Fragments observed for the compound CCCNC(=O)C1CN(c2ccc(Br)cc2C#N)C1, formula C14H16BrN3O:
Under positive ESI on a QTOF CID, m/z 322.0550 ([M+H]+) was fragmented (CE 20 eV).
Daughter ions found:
large (above 30% of base peak): 114.0920, 262.9822, 322.0556. medium (5-30%): 96.0816, 156.0685, 158.0843, 208.9715, 234.9873, 237.0030, 261.9980. small (below 5%): 72.0817, 86.0610, 155.0608, 184.0639.
CCS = 170.7
